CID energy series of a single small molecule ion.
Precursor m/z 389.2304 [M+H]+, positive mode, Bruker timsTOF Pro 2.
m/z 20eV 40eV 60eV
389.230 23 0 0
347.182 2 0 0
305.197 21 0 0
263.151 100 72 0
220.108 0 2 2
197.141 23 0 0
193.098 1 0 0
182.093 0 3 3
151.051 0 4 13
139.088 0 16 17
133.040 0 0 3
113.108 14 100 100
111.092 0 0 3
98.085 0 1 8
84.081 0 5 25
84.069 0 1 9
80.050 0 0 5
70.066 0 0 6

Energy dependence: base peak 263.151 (C13H19N4O2+) at low CE -> 113.108 (C6H13N2+) at high CE.
fragments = 305.197 C16H25N4O2+, 263.151 C13H19N4O2+, 197.141 C9H17N4O+, 151.051 C7H7N2O2+, 139.088 C7H11N2O+, 113.108 C6H13N2+, 84.081 C5H10N+
formula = C19H28N6O3
name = 4-[1-(3-methyl-1,2,4-oxadiazol-5-yl)ethyl]-N-{[2-(propan-2-yloxy)pyridin-4-yl]methyl}piperazine-1-carboxamide
smiles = Cc1noc(C(C)N2CCN(C(=O)NCc3ccnc(OC(C)C)c3)CC2)n1
